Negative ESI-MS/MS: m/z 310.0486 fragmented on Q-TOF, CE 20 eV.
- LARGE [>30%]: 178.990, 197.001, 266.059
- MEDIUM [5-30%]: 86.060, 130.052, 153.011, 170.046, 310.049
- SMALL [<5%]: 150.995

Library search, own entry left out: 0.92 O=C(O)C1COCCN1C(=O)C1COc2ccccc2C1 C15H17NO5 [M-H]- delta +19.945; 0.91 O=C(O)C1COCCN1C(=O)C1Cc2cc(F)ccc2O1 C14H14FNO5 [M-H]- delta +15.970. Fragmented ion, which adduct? [M-H]-. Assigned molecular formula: C14H14ClNO5. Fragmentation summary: 266.059 C13H13ClNO3-; 178.990 C9H4ClO2-; 170.046 C7H8NO4-; 153.011 C8H6ClO-; 150.995 C8H4ClO-; 130.052 C5H8NO3-; 86.060 C4H8NO-. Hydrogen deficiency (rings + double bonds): 8. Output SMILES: O=C(O)C1COCCN1C(=O)C1Cc2cc(Cl)ccc2O1. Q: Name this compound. 4-(5-chloro-2,3-dihydro-1-benzofuran-2-carbonyl)morpholine-3-carboxylic acid.
